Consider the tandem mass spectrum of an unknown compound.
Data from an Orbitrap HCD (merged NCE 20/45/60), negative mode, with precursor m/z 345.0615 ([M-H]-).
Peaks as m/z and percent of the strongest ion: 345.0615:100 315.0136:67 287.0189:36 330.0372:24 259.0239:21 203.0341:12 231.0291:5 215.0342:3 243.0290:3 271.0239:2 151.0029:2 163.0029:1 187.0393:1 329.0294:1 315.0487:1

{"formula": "C17H14O8", "smiles": "COc1cc(-c2oc3cc(O)cc(O)c3c(=O)c2O)cc(OC)c1O", "name": "Syringetin", "reported_from": "Pinus halepensis, Pinus brutia"}
